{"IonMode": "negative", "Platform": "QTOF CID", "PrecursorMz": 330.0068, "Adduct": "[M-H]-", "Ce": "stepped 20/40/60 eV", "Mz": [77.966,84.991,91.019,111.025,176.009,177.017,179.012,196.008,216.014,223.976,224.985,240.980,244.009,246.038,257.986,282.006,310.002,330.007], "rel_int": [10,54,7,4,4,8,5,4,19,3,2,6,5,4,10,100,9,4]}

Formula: C10H9F4NO5S
Smiles: CC(NS(=O)(=O)c1c(F)cccc1OC(F)(F)F)C(=O)O
Name: 2-[2-fluoro-6-(trifluoromethoxy)benzenesulfonamido]propanoic acid
